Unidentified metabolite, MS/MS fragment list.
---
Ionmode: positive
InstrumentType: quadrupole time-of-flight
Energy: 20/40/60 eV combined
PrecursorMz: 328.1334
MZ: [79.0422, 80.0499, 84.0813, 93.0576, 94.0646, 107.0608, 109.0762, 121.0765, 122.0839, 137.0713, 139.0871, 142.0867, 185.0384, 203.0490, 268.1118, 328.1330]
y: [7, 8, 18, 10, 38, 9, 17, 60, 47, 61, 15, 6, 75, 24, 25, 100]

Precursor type [M+H]+; M(neutral) = 328.1334 - 1.0073 = 327.1261 Da.
Formula: C14H21N3O4S, +2.6 ppm, RDBE 6 (one of 50 candidates at 10 ppm).
Proposed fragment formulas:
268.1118 C12H18N3O2S+, loss of acetic acid (C2H4O2)
185.0384 C7H9N2O2S+, loss of C7H13NO2
122.0839 C7H10N2+, loss of C7H12NO4S
121.0765 C7H9N2+, loss of C7H13NO4S
109.0762 C6H9N2+, loss of C8H13NO4S
107.0608 C6H7N2+, loss of C8H15NO4S
94.0646 C6H8N+, loss of C8H14N2O4S
84.0813 C5H10N+, loss of C9H12N2O4S; tetrahydropyridinium (piperidine type)
80.0499 C5H6N+, loss of C9H16N2O4S
Annotation: CN(C)c1ccc(S(=O)(=O)N2CCCCC2CC(=O)O)cn1, C14H21N3O4S
